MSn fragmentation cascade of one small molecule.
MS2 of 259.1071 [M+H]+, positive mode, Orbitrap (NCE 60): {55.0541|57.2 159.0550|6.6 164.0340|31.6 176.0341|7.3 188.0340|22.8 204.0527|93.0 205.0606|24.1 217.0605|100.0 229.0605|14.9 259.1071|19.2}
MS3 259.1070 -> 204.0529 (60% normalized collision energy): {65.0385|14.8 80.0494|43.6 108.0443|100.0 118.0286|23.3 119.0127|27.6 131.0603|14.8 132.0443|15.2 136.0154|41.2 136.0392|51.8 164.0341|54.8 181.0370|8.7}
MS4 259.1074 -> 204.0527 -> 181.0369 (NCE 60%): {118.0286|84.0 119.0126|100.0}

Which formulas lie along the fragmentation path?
C14H15N2O3+ -(C4H7)-> C10H8N2O3+
- Neutral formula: C14H14N2O3
- Translate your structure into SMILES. O=C(O)c1ccc2c(=O)n3c(nc2c1)CCCCC3
